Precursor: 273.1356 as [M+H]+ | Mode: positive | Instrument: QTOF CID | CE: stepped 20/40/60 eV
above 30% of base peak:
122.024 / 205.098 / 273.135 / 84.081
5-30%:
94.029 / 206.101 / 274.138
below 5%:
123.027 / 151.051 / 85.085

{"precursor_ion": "C14H17N4O2+", "fragments": "205.098 C11H13N2O2+; 122.024 C6H4NO2+; 94.029 C5H4NO+; 84.081 C5H10N+", "formula": "C14H16N4O2", "rdbe": "9", "smiles": "O=C(c1ccc(O)nc1)N1CCCC(n2ccnc2)C1"}
